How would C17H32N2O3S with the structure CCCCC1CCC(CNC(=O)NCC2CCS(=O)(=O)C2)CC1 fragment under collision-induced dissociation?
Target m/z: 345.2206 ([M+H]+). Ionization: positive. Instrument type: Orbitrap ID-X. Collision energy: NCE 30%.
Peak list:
133.032 = 0.47 C5H9O2S+, 150.058 = 1.00 C5H12NO2S+, 171.149 = 0.19 C9H19N2O+, 291.171 = 0.07
